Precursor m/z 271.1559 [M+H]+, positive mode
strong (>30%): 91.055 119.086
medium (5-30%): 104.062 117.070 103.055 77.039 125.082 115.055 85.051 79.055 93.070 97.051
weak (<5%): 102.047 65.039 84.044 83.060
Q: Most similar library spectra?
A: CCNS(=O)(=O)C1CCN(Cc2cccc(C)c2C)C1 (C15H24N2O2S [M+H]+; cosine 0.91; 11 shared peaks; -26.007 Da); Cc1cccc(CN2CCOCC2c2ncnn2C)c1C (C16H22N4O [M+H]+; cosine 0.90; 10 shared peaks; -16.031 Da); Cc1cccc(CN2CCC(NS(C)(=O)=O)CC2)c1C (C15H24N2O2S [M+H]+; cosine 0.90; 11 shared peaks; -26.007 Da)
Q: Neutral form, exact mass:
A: 270.1481
Q: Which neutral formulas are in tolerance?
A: C15H18N4O (+2.1 ppm), C12H19FN4O2 (-2.1 ppm), C14H23ClN2O (-4.7 ppm), C14H22O5 (+7.0 ppm), C8H15FN10 (+7.8 ppm); 15 CHNOPSFCl formulas within 10 ppm
Q: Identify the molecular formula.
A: C15H18N4O
Q: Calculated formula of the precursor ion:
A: C15H19N4O+
Q: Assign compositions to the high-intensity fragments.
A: 125.082 C5H9N4+, 119.086 C9H11+, 117.070 C9H9+, 115.055 C9H7+, 104.062 C8H8+, 103.055 C8H7+, 91.055 C7H7+, 77.039 C6H5+
Q: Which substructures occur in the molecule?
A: amide; benzene ring
Q: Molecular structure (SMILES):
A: Cc1ccc(C)c(CC(=O)Nc2nncn2C2CC2)c1
Q: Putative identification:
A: N-(4-cyclopropyl-4H-1,2,4-triazol-3-yl)-2-(2,5-dimethylphenyl)acetamide
Q: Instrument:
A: Bruker timsTOF Pro 2
Q: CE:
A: 60 eV
Q: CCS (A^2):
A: 160.7
